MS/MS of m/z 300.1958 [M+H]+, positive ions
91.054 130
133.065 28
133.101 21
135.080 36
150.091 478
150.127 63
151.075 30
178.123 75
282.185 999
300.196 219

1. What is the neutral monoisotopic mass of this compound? 299.1885
2. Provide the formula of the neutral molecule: C19H25NO2
3. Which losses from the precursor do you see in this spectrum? H2O (water) to 282.185
4. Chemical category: Phenylpropanes
5. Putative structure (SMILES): C(O)(c1ccc(O)cc1)C(C)NC(C)CCc1ccccc1
6. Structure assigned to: Lopac-N-153
7. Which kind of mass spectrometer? Orbitrap ID-X
8. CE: NCE 20%
